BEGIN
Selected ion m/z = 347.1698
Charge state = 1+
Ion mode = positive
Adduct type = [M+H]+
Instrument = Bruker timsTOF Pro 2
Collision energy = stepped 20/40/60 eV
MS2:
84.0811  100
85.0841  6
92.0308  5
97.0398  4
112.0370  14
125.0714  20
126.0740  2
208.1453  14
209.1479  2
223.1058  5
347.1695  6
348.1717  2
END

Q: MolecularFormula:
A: C15H21F3N4O2
Q: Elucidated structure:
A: O=C(CNCC(F)(F)F)N1CCCCC1c1nnc(C2CCC2)o1
